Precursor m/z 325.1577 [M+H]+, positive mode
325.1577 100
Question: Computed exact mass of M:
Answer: 324.1508
Question: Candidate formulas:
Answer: C15H26ClFO4 (+0.2 ppm), C16H24N2O3S (-1.0 ppm), C13H22F2N2O5 (+2.3 ppm), C9H21FN8O2S (+3.7 ppm), C17H25O4P (+4.2 ppm); 20 CHNOPSFCl formulas within 5 ppm
Question: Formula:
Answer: C16H24N2O3S
Question: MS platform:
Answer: Orbitrap ID-X
Question: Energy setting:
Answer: NCE 20%
